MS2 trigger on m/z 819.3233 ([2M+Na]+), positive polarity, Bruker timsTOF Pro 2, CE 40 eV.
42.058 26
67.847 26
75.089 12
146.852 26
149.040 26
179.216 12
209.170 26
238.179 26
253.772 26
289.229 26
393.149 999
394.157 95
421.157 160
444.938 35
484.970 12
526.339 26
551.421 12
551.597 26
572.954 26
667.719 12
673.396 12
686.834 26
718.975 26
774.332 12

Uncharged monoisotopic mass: 398.1667
Top-ranked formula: C20H20F2N6O
Elucidated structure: Cc1nnnn1-c1ccc(C(=O)N2CCCN(c3ccccc3F)CC2)c(F)c1
